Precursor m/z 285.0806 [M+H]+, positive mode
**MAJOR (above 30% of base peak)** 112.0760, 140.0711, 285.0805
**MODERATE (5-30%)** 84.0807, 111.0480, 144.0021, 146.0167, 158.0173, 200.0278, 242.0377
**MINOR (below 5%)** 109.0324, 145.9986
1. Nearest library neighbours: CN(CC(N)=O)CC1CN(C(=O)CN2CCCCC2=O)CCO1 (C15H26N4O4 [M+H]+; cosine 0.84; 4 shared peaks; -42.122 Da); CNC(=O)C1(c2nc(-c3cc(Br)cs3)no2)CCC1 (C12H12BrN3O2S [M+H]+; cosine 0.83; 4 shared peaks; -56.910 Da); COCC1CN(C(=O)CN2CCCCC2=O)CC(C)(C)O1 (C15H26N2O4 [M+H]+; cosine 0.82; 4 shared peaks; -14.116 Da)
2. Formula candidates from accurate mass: C13H14ClFN2O2 (+1.9 ppm), C9H12F4N4S (+5.1 ppm), C12H17N2O2PS (-5.3 ppm), C10H14F2O7 (+9.0 ppm), C14H17FOS2 (+10.0 ppm); 40 CHNOPSFCl formulas within 10 ppm
3. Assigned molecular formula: C13H14ClFN2O2
4. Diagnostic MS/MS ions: 84.0807 = tetrahydropyridinium (piperidine type)
5. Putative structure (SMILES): CN1CC(C(=O)Nc2ccc(F)c(Cl)c2)CCC1=O
6. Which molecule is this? N-(3-chloro-4-fluorophenyl)-1-methyl-6-oxopiperidine-3-carboxamide
7. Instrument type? Bruker timsTOF Pro 2
8. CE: 20/40/60 eV combined
9. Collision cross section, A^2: 167.5
